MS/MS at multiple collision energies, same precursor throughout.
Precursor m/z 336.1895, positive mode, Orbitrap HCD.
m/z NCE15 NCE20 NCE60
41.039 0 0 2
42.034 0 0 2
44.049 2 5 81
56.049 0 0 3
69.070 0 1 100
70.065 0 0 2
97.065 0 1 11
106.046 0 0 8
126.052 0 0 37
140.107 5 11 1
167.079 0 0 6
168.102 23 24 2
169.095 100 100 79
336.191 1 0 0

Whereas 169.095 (C6H12F3N2+) is the most intense fragment under gentle conditions, 69.070 (C5H9+) prevails under harsh ones.
ADDUCT: [M+H]+
FRAGMENTS: 169.095 C6H12F3N2+; 168.102 C9H14NO2+; 140.107 C8H14NO+; 126.052 C4H7F3N+; 97.065 C6H9O+; 69.070 C5H9+; 44.049 C2H6N+
FORMULA: C15H24F3N3O2
SMILES: CC(NC(=O)C1CCCC1)C(=O)N1CCN(CC(F)(F)F)CC1
NAME: N-{1-oxo-1-[4-(2,2,2-trifluoroethyl)piperazin-1-yl]propan-2-yl}cyclopentanecarboxamide
